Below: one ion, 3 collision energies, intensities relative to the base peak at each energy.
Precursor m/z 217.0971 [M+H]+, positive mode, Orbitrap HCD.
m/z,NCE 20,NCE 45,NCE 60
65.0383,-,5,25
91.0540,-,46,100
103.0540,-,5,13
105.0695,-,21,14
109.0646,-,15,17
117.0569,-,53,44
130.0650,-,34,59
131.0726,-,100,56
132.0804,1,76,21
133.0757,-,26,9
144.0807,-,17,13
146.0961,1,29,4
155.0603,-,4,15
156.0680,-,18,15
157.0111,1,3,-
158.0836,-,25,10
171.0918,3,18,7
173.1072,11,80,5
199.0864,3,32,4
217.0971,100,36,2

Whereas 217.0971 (C12H13N2O2+) is the most intense fragment under gentle conditions, 91.0540 (C7H7+) prevails under harsh ones.
{"fragments": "199.0864 C12H11N2O+; 173.1072 C11H13N2+; 171.0918 C11H11N2+; 158.0836 C10H10N2+; 156.0680 C10H8N2+; 155.0603 C10H7N2+; 91.0540 C7H7+", "formula": "C12H12N2O2", "smiles": "Cc1ccc(-n2ncc(C(=O)O)c2C)cc1"}
